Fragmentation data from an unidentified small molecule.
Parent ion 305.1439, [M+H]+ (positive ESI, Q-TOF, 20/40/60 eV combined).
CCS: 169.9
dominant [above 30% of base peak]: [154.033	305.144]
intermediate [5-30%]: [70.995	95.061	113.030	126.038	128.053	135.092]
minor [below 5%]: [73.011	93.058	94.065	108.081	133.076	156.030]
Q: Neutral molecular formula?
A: C15H20N4OS
Q: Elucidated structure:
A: CCc1nc(C)c(C(=O)N2CCCC2c2cnn(C)c2)s1
